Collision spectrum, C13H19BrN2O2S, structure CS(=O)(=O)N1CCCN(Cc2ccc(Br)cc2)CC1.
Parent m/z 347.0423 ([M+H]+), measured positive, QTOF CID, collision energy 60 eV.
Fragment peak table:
89.039 , 352 C7H5+ | 90.047 , 687 C7H6+ | 98.086 , 29 C5H10N2+ | 168.965 , 999 C7H6Br+
Collision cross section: 168.4
